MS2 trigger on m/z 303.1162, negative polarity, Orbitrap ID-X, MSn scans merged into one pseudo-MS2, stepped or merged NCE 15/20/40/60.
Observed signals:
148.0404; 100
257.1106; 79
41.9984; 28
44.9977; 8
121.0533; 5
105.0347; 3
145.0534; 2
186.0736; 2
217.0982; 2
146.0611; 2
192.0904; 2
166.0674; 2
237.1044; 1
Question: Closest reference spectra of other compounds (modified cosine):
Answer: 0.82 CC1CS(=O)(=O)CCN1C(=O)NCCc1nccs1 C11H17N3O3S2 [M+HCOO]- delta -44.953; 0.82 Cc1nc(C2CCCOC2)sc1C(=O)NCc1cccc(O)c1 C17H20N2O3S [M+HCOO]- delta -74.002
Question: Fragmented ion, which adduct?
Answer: [M+HCOO]-
Question: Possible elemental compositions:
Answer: C12H16F2N2O2 (+0.1 ppm), C15H18N2S (-4.2 ppm), C9H17F3N2O3 (-4.4 ppm); 8 CHNOPSFCl formulas within 5 ppm
Question: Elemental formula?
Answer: C12H16F2N2O2
Question: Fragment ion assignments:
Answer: 257.1106 C12H15F2N2O2-; 148.0404 C8H6NO2-; 121.0533 C7H7NO-; 41.9984 CNO-
Question: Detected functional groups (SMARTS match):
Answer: amide, primary amine, benzene ring
Question: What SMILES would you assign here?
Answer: Cc1ccc(NC(=O)C(C)N)cc1OCC(F)F
